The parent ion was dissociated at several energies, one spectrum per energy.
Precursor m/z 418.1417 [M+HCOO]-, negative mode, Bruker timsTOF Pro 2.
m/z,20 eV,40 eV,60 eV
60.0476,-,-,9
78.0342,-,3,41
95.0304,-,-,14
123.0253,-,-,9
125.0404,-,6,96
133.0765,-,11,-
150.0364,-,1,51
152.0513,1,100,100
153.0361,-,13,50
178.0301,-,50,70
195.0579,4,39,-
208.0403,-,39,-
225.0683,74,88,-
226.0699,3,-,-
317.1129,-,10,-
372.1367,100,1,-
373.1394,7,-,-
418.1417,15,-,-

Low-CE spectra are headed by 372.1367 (C19H19FN3O4-); high-CE spectra are headed by 152.0513 (C8H7FNO-).
Q: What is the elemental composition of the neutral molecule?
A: C19H20FN3O4
Q: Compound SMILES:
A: O=C(NCc1cc(F)cc2c1OCOC2)NC1CCOC1c1ccncc1
Q: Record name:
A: rac-1-[(6-fluoro-2,4-dihydro-1,3-benzodioxin-8-yl)methyl]-3-[(2R,3S)-2-(pyridin-4-yl)oxolan-3-yl]urea
